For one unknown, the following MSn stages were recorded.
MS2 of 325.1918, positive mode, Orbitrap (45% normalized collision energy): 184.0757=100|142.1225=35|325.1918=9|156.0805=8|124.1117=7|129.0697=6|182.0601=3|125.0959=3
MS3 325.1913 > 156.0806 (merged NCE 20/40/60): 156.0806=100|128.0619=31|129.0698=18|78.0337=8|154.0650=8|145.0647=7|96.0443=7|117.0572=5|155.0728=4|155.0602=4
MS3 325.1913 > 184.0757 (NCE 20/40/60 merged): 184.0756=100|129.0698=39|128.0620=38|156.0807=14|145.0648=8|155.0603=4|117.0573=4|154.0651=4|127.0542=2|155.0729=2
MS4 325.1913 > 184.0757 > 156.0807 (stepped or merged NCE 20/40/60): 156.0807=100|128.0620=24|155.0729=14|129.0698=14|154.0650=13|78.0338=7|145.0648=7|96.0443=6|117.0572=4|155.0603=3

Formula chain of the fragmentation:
C20H25N2O2+ -(C9H15NO2)-> C11H10N+
C20H25N2O2+ -(C8H15NO)-> C12H10NO+ -(CO)-> C11H10N+
- What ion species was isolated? [M+H]+
- Candidate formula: C20H24N2O2
- Annotated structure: CCC1(CO)CCN(C(=O)c2cncc(-c3ccccc3)c2)CC1
